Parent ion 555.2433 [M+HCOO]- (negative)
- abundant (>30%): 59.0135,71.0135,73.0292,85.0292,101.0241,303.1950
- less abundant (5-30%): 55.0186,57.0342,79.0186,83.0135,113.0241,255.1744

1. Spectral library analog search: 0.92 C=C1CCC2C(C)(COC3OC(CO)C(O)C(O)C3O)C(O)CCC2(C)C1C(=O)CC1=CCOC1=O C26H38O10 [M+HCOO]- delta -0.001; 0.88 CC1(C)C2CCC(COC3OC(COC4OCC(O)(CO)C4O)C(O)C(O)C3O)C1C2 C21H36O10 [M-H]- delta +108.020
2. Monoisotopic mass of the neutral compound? 510.2465
3. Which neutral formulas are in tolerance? C19H42F3N4O2PS2 (+2.4 ppm), C26H38O10 (-2.7 ppm), C25H36F2N4O3S (-4.9 ppm); 135 CHNOPSFCl formulas within 5 ppm
4. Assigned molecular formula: C26H38O10
5. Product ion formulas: 85.0292 C4H5O2-; 71.0135 C3H3O2-; 59.0135 C2H3O2-
6. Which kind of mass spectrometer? Orbitrap ID-X
7. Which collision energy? NCE 60%
